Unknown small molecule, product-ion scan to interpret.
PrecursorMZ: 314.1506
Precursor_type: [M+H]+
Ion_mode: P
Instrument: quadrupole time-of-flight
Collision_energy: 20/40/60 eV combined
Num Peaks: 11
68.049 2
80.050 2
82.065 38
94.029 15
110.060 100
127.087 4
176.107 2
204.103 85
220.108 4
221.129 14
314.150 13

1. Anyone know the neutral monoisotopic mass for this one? 313.1426
2. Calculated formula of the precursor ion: C17H20N3O3+
3. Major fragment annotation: 204.103 C12H14NO2+; 110.060 C6H8NO+; 82.065 C5H8N+
4. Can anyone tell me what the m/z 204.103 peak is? C12H14NO2+
5. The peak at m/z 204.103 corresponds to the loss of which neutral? C5H6N2O
6. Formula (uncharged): C17H19N3O3
7. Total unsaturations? 10
8. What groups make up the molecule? amide; lactam; benzene ring
9. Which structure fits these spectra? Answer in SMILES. O=C(NC1CC(=O)N(CCOc2ccccc2)C1)c1ccc[nH]1
10. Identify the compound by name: N-[5-oxo-1-(2-phenoxyethyl)pyrrolidin-3-yl]-1H-pyrrole-2-carboxamide
